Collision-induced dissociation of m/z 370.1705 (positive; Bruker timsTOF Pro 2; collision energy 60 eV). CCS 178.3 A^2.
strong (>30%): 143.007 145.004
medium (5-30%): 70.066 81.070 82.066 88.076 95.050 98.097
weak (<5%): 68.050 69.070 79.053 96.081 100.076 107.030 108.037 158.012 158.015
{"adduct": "[M+H]+", "neutral_mass": "369.1619", "precursor_ion": "C18H26ClFN3O2+", "fragments": "143.007 C7H5ClF+; 88.076 C4H10NO+; 82.066 C5H8N+", "diagnostic_ions": "100.076 = methylene-morpholinium", "formula": "C18H25ClFN3O2", "rdbe": "7", "groups": "tertiary amine, urea, benzene ring, piperidine, morpholine, aryl fluoride, aryl chloride", "smiles": "CC1(N2CCOCC2)CCN(C(=O)NCc2ccc(Cl)cc2F)CC1"}
